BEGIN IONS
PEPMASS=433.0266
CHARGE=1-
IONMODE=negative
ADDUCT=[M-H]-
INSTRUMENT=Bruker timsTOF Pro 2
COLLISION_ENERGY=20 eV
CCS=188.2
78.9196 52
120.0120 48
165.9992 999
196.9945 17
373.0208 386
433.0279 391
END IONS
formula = C16H23BrN2O3S2
smiles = CC(C)(C(=O)NCCS(=O)(=O)N1CCSCC1)c1cccc(Br)c1
